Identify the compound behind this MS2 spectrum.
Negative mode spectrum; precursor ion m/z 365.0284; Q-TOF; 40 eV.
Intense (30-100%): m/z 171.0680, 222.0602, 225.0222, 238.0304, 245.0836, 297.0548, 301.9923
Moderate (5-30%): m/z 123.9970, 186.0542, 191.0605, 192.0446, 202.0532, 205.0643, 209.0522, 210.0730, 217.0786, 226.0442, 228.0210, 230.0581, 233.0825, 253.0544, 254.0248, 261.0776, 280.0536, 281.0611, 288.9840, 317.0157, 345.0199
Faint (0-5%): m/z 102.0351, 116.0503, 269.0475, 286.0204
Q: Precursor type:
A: [M-H]-
Q: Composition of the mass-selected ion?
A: C15H11ClFN4O2S-
Q: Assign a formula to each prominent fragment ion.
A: 345.0199 C15H10ClN4O2S-, 171.0680 C9H7N4-
Q: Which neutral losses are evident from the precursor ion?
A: FH (hydrogen fluoride) to 345.0199
Q: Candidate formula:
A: C15H12ClFN4O2S
Q: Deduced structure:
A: N(c1cccc(-c2n[nH]c(C)n2)c1)S(=O)(=O)c1c(F)cccc1Cl
